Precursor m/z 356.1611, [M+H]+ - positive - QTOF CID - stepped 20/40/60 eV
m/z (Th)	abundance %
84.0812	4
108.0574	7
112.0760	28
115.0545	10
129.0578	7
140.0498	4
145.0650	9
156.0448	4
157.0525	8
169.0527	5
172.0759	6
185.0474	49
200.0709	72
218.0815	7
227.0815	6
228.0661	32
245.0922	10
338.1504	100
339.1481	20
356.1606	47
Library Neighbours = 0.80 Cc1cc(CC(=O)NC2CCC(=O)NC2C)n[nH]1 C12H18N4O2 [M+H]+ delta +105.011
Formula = C19H21N3O4
Precursor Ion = C19H22N3O4+
Fragments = 338.1504 C19H20N3O3+, 228.0661 C13H10NO3+, 200.0709 C12H10NO2+, 185.0474 C11H7NO2+, 112.0760 C6H10NO+
Neutral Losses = H2O (water) to 338.1504
Diagnostic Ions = 84.0812 = tetrahydropyridinium (piperidine type)
Smiles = COc1cccc(Oc2ccc(C(=O)NC3CCC(=O)NC3C)nc2)c1
